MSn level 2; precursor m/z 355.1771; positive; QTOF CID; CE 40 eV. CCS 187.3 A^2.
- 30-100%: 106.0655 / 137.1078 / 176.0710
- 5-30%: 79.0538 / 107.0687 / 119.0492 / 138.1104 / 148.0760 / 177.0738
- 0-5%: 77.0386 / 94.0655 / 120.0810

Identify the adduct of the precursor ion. [M+H]+. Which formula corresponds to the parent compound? C19H22N4O3. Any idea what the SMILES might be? C(C)(NC(=O)N(C)Cc1ccc(C)cn1)c1ccc2c(c1)NC(=O)CO2.
